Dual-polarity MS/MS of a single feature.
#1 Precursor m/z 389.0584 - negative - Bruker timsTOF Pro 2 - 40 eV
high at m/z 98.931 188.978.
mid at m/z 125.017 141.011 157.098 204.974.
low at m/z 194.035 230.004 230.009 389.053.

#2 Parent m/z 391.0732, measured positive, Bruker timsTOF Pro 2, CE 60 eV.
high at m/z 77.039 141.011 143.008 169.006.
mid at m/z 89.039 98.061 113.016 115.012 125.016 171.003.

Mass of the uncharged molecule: 390.0657 from 389.0584 as [M-H]-; 390.0659 from 391.0732 as [M+H]+.
Formula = C15H19ClN2O6S
Fragments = from the [M-H]- precursor, 204.974 C7H6ClO3S-; 188.978 C7H6ClO2S-; 157.098 C7H13N2O2-; 141.011 C7H6ClO-; 125.017 C7H6Cl-
Smiles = CC(=O)NCC1CN(S(=O)(=O)c2cc(C(=O)O)cc(C)c2Cl)CCO1
